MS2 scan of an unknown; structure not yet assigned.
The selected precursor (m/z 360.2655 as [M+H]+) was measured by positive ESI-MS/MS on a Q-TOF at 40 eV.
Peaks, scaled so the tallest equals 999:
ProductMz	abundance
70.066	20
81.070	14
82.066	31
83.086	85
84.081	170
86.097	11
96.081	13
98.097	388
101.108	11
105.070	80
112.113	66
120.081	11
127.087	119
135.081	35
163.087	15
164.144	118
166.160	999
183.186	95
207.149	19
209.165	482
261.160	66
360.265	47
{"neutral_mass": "359.2573", "fragments": "209.165 C12H21N2O+, 166.160 C11H20N+, 98.097 C6H12N+", "formula": "C21H33N3O2", "groups": "methoxy, tertiary amine, urea, benzene ring, piperidine", "smiles": "COCc1cccc(CNC(=O)NC2CCN(CC3CCCC3)CC2)c1"}
